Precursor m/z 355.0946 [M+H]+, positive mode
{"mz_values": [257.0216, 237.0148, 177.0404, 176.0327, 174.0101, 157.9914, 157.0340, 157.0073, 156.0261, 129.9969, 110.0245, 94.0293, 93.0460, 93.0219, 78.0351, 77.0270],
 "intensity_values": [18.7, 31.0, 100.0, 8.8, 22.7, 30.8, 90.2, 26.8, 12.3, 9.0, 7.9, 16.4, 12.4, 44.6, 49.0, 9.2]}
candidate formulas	C13H17F3N2O4S (+3.4 ppm), C9H17F3N2O9 (-3.6 ppm), C21H16F2OS (-4.7 ppm); 126 CHNOPSFCl formulas within 10 ppm
formula	C13H17F3N2O4S
precursor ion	C13H18F3N2O4S+
smiles	O=S(=O)(NC1CCCCC1O)c1ccc(OCC(F)(F)F)nc1
instrument	Bruker timsTOF Pro 2
collision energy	60 eV
ccs	178.4
